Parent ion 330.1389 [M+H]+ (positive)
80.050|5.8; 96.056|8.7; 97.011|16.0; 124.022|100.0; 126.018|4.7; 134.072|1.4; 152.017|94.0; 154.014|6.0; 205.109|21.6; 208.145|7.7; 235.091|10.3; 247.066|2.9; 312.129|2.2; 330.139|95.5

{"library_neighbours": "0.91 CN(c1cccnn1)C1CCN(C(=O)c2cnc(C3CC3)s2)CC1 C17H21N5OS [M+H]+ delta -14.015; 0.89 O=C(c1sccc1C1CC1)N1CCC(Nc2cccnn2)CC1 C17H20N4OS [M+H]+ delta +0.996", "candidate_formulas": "C13H20FN5O2S (-1.7 ppm), C16H19N5OS (+1.8 ppm), C15H23NO5S (+5.9 ppm), C14H29Cl2NOS (-9.3 ppm), C16H24FNOS2 (+10.0 ppm); 46 CHNOPSFCl formulas within 10 ppm", "formula": "C16H19N5OS", "fragments": "235.091 C12H15N2OS+; 205.109 C10H13N4O+; 152.017 C7H6NOS+; 124.022 C6H6NS+; 96.056 C4H6N3+; 80.050 C5H6N+", "groups": "amide; piperidine; thiazole", "smiles": "C(=O)(c1cnc(C2CC2)s1)N1CCC(Nc2cccnn2)CC1", "instrument": "Bruker timsTOF Pro 2", "collision_energy": "20/40/60 eV combined", "ccs": "177.5"}
